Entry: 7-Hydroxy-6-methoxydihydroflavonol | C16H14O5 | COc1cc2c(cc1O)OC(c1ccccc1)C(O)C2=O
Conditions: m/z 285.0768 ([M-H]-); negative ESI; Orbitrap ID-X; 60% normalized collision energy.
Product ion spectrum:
peak_mz:
94.0058 95.0137 122.0008 123.0086 124.0165 149.9958 151.0036 224.0476
abundance:
56 20 21 100 51 17 46 14
assignment:
[C5H2O2-] [C5H3O2-] [C6H2O3-] [C6H3O3-] [C6H4O3-] [C7H2O4-] [C7H3O4-] [C14H8O3-]
